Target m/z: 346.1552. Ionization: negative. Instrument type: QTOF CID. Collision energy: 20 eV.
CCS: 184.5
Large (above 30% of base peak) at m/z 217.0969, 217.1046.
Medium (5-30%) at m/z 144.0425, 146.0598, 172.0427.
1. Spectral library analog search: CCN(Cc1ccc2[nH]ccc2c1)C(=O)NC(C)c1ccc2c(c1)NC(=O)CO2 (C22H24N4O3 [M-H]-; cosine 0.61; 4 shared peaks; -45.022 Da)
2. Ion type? [M-H]-
3. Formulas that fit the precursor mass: C11H19F2N9O2 (-1.4 ppm), C21H21N3O2 (-2.6 ppm), C14H26N3O5P (+4.2 ppm), C10H27Cl2N7O2 (+6.2 ppm), C9H27ClN7O3P (+6.7 ppm); 49 CHNOPSFCl formulas within 10 ppm
4. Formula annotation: C21H21N3O2
5. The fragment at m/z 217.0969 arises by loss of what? C9H7N
6. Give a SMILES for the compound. CCN(Cc1c[nH]c2ccccc12)C(=O)CC1C(=O)Nc2ccccc21
